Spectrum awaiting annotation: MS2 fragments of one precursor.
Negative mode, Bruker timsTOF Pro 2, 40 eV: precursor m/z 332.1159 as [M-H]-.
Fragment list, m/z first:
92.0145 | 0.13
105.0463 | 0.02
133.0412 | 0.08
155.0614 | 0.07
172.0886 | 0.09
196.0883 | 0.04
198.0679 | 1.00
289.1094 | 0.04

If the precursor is [M-H]-, then M = 332.1159 + 1.0073 = 333.1232 Da.
Of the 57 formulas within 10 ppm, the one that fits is C18H15N5O2 (+1.8 ppm, RDBE 14).
Fragment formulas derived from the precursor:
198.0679 C11H8N3O-, loss of C7H6N2O
172.0886 C10H10N3-, loss of C8H4N2O2
155.0614 C10H7N2-, loss of C8H7N3O2
133.0412 C7H5N2O-, loss of C11H9N3O
Proposed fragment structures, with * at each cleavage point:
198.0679 *C(=O)Nc1cccc(-c2ncc(C)[nH]2)c1
172.0886 *Nc1cccc(-c2ncc(C)[nH]2)c1
155.0614 *c1cccc(-c2ncc(C)[nH]2)c1
133.0412 *c1cc(-c2ccco2)[nH]n1
Solution: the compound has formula C18H15N5O2 and SMILES Cc1cnc(-c2cccc(NC(=O)c3cc(-c4ccco4)[nH]n3)c2)[nH]1.
